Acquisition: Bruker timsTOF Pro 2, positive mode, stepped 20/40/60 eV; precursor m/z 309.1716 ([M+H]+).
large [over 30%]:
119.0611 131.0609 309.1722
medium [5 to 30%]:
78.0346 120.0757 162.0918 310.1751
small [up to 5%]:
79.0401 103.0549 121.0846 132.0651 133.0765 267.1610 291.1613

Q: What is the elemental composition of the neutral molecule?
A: C18H20N4O
Q: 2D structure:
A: CC(=O)Nc1cccc(C(C)NCc2cnc3ccccn23)c1
